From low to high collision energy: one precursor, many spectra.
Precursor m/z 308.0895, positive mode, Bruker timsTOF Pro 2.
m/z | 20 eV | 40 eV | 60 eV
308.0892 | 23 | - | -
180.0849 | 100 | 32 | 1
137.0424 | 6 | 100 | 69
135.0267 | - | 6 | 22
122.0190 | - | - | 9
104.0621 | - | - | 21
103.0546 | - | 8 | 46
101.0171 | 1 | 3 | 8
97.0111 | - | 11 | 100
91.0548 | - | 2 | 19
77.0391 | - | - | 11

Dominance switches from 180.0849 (C10H14NS+) to 97.0111 (C5H5S+) across the collision energy range.
- Which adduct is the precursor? [M+H]+
- What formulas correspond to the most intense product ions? 180.0849 C10H14NS+; 137.0424 C8H9S+; 135.0267 C8H7S+; 97.0111 C5H5S+; 77.0391 C6H5+
- Formula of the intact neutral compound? C14H17N3OS2
- Structure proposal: CC(C(=O)Nc1nccs1)N1CCCC1c1ccsc1
